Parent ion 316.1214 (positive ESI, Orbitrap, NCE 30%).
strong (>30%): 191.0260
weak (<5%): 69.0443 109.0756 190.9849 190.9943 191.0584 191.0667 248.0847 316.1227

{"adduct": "[M+H]+", "candidate_formulas": "C17H18ClN3O (+0.9 ppm), C12H23F2NO2S2 (+0.9 ppm), C15H14FN5O2 (+3.1 ppm), C8H22N5O4PS (+3.5 ppm); 21 CHNOPSFCl formulas within 5 ppm", "formula": "C17H18ClN3O", "fragments": "191.0260 C11H8ClO+", "smiles": "Clc1cccc(-c2ccc(CNCCCn3ccnc3)o2)c1"}
